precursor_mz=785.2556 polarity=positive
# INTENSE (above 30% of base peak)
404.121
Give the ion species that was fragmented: [2M+Na]+. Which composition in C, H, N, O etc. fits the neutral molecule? C20H19N3O5. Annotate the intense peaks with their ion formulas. 404.121 C20H19N3NaO5+. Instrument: Bruker timsTOF Pro 2. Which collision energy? 60 eV. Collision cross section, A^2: 259.3.
